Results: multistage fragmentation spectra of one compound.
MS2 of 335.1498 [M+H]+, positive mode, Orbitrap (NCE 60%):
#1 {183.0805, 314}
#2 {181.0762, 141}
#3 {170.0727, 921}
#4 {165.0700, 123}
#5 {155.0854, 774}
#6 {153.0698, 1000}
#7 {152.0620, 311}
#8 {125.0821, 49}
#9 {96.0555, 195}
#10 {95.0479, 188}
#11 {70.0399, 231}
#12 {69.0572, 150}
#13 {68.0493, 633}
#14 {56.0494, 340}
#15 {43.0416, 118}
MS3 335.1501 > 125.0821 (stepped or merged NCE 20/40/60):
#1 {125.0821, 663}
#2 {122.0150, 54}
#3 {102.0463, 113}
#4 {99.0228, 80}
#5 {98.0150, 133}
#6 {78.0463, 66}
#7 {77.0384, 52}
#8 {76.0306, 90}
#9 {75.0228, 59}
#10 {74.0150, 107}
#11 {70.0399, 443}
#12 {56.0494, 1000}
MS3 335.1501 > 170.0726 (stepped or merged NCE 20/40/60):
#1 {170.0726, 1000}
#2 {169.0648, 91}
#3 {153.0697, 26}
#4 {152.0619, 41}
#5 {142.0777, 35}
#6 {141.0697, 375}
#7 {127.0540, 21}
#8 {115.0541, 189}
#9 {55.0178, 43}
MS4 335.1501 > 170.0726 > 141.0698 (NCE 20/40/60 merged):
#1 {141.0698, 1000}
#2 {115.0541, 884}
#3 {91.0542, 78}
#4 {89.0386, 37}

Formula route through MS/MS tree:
C19H19N4O2+ -(C14H10O2)-> C5H9N4+
C19H19N4O2+ -(C7H9N4O)-> C12H10O+ -(CHO)-> C11H9+
Molecular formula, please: C19H18N4O2
Q: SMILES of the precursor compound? O=C(COc1ccc(-c2ccccc2)cc1)N1CC(n2nccn2)C1
